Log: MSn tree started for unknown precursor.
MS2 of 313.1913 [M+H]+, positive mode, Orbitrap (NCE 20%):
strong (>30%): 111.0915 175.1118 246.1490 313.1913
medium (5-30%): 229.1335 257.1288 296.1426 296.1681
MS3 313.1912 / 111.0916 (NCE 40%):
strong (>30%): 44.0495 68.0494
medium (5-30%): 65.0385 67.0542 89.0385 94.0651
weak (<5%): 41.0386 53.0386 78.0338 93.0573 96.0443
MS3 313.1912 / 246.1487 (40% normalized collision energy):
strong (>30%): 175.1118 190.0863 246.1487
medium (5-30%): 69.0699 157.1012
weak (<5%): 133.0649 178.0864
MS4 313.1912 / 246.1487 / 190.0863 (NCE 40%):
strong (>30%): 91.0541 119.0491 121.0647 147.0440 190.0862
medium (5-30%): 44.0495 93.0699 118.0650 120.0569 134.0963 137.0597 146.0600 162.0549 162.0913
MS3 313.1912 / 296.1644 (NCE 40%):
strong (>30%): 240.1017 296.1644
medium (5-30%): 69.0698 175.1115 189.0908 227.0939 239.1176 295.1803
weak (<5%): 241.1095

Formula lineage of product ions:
C19H25N2O2+, minus C13H14O2 gives C6H11N2+
C19H25N2O2+, minus C4H5N gives C15H20NO2+, minus C4H8 gives C11H12NO2+
C19H25N2O2+, minus H3N gives C19H22NO2+
What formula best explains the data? C19H24N2O2
Any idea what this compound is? 2-(2,2-dimethyl-3,4-dihydro-2H-chromen-6-yl)-N-[2-(1H-pyrrol-1-yl)ethyl]acetamide
What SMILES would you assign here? CC1(C)CCc2cc(CC(=O)NCCn3cccc3)ccc2O1
